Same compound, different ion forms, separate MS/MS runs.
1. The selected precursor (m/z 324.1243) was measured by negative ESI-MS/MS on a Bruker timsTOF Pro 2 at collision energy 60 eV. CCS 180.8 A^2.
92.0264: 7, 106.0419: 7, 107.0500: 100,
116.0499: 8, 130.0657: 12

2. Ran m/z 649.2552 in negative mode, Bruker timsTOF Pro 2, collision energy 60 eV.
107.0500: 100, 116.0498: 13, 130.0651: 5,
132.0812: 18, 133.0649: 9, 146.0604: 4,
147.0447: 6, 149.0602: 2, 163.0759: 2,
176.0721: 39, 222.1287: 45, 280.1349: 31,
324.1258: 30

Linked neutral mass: 325.1316 from 324.1243 as [M-H]-; 325.1312 from 649.2552 as [2M-H]-
{"formula": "C19H19NO4", "fragments": "from the [2M-H]- precursor, 324.1258 C19H18NO4-, 280.1349 C18H18NO2-, 222.1287 C16H16N-, 176.0721 C10H10NO2-, 107.0500 C7H7O-", "smiles": "Cc1cccc(OCC(=O)N2CC(CC(=O)O)c3ccccc32)c1"}
